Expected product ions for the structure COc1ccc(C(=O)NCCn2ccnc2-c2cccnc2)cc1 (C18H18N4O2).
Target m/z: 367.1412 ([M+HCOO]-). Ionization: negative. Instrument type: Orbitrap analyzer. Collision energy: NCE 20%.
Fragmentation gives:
high, > 30 %: 144.0563 [C8H6N3-] / 321.1357 [C18H17N4O2-] / 44.9978
